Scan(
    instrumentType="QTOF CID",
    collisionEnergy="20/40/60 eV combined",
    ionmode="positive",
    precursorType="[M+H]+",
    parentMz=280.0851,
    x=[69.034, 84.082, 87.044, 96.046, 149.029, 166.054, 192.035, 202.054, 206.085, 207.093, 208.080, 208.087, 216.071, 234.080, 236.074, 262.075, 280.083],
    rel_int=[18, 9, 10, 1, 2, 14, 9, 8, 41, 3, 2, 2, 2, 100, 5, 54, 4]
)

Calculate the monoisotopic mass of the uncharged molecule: 279.0777
Assign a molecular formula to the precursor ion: C10H18NO6S+
What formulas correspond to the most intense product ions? 262.075 C10H16NO5S+, 234.080 C9H16NO4S+, 206.085 C8H16NO3S+, 192.035 C6H10NO4S+, 166.054 C5H12NO3S+, 87.044 C4H7O2+, 84.082 C5H10N+, 69.034 C4H5O+
Which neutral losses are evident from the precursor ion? H2O (water) to 262.075, CH2O2 (formic acid (or H2O + CO)) to 234.080, C4H8O2 (C4H8O2) to 192.035
Formula: C10H17NO6S
Functional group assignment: carboxylic acid, amide, methoxy
Write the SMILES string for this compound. COC1CS(=O)(=O)CC1NC(=O)C(C)(C)C(=O)O
Substance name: 2-[(4-methoxy-1,1-dioxo-1lambda6-thiolan-3-yl)carbamoyl]-2,2-dimethylacetic acid
